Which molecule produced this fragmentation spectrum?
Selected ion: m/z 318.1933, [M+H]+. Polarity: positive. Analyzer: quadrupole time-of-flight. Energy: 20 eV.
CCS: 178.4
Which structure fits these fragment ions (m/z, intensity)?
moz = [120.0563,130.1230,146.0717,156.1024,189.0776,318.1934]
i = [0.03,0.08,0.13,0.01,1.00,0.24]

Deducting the [M+H]+ adduct from the precursor gives 318.1933 - 1.0073 = 317.1860 Da.
A 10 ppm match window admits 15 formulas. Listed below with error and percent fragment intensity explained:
C14H28N3O3P -2.5 ppm, 87%
C16H23N5O2 +2.7 ppm, 100%
C15H27NO6 +6.9 ppm, 87%
With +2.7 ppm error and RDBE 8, C16H23N5O2 fits the fragments better than the alternatives.
Explained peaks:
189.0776 C9H9N4O+, loss of C7H15NO
146.0717 C8H8N3+, loss of C8H16N2O2
130.1230 C7H16NO+, loss of C9H8N4O
120.0563 C6H6N3+, loss of C10H18N2O2
Assigned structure CCC1COC(C)CN1C(=O)NC(C)c1nnc2ccccn12; molecular formula C16H23N5O2.
